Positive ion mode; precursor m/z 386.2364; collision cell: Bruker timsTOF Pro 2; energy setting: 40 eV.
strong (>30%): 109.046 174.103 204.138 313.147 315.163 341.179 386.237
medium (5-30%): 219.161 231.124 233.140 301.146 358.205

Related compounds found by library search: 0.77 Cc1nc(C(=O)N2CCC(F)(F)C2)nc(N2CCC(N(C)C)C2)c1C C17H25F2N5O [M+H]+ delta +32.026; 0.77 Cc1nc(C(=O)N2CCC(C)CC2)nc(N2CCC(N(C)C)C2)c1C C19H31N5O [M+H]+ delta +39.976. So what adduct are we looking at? [M+H]+. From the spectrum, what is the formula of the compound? C21H28FN5O. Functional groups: amide, tertiary amine, benzene ring, pyrrolidine, pyrimidine, aryl fluoride. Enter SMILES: Cc1nc(C(=O)N(C)Cc2cccc(F)c2)nc(N2CCC(N(C)C)C2)c1C.
